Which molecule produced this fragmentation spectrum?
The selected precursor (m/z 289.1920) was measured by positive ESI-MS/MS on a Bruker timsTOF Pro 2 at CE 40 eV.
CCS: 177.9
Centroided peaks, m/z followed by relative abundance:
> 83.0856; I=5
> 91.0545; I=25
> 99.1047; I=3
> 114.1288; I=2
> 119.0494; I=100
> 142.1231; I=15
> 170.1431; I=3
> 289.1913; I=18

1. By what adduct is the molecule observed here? [M+H-H2O]+
2. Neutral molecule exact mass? 306.1943
3. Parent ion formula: C17H25N2O2+
4. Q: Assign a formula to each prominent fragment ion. 170.1431 C9H18N2O+; 142.1231 C8H16NO+; 119.0494 C8H7O+; 91.0545 C7H7+; 83.0856 C6H11+
5. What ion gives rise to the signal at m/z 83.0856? C6H11+
6. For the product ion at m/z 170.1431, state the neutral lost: C8H7O
7. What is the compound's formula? C17H26N2O3
8. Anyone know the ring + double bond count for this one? 6
9. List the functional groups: amide; alcohol; benzene ring
10. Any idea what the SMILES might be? Cc1ccccc1C(=O)NCC(=O)N(C)C(CO)C(C)(C)C
